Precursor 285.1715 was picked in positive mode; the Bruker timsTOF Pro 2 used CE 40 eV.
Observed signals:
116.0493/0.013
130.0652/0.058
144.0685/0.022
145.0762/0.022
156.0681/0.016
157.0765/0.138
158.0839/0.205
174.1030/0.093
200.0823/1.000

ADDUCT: [M+H]+
FORMULA: C16H20N4O
SMILES: O=C(NCCC1CC1)NCc1cccc(-n2ccnc2)c1
